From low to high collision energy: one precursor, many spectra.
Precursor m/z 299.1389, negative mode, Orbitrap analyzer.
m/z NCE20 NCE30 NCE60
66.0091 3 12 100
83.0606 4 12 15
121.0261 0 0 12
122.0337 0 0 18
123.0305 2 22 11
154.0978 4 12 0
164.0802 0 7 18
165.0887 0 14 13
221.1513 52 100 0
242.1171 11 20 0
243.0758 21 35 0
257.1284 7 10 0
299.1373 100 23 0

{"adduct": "[M-H]-", "fragments": "243.0758 C8H12ClN6O-, 242.1171 C10H17ClN5-, 221.1513 C10H17N6-, 165.0887 C6H9N6-, 164.0802 C6H8N6-, 83.0606 C4H7N2-", "formula": "C12H21ClN6O", "name": "Acetic acid N'-butyl-N'-(4-chloro-6-isopropylamino-[1,3,5]triazin-2-yl)-hydrazide", "smiles": "CCCCN(NC(C)=O)c1nc(Cl)nc(NC(C)C)n1"}
